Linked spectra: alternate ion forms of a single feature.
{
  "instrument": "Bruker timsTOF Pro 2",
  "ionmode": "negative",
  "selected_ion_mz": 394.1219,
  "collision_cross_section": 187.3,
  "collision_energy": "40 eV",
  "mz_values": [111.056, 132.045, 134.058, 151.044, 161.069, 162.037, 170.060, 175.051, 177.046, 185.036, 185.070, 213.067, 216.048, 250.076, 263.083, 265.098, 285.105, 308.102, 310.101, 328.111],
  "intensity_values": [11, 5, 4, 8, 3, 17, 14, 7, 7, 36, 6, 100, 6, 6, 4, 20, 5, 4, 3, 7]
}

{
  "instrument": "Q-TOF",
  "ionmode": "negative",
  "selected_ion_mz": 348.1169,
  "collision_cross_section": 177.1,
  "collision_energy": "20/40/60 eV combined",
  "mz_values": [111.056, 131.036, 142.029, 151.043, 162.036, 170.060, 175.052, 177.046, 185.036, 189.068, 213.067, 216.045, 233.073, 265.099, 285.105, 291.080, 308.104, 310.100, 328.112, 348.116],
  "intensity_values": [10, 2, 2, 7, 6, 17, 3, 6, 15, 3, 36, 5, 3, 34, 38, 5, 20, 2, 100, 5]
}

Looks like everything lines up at 349.1237 from 394.1219 as [M+HCOO]-, 349.1242 from 348.1169 as [M-H]- neutral.
Give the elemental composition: C17H17F2N3O3. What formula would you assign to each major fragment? from the [M+HCOO]- precursor, 265.098 C16H13N2O2-, 213.067 C12H9N2O2-, 170.060 C11H8NO-, 151.044 C8H6FNO-, 111.056 C5H7N2O-. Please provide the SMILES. NC(=O)C1CC(F)CN1C(=O)CCc1ncc(-c2ccccc2F)o1.
